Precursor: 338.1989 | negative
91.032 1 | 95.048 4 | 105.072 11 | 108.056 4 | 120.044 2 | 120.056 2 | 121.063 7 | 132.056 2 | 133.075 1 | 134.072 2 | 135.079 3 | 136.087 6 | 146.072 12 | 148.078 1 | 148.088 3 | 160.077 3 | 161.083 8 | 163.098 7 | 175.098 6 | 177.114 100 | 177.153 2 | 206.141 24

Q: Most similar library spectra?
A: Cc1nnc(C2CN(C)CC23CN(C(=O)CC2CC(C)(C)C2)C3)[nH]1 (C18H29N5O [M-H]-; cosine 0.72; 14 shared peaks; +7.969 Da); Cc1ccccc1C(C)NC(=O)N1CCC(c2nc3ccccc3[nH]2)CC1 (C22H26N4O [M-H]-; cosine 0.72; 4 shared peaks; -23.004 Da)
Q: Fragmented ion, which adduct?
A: [M-H]-
Q: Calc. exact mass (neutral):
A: 339.2059
Q: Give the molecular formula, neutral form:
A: C19H25N5O
Q: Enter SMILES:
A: Cc1nnc(C2CN(C)CC23CN(C(=O)Cc2ccccc2C)C3)[nH]1
Q: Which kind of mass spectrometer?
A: Bruker timsTOF Pro 2
Q: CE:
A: 60 eV
Q: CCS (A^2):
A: 187.3
